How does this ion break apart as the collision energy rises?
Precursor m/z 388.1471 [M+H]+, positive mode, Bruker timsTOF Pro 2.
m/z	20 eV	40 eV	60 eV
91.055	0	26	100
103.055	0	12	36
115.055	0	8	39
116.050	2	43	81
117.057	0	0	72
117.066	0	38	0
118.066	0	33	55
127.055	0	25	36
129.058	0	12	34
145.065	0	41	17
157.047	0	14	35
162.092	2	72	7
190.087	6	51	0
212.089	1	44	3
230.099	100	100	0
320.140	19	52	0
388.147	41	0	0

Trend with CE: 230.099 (C11H14F2NO2+) dominant early, 91.055 (C7H7+) dominant late.
- Formula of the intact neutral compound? C20H19F2N3O3
- SMILES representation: N#Cc1cccc(CNC(=O)N2CCOC(c3cccc(OC(F)F)c3)C2)c1
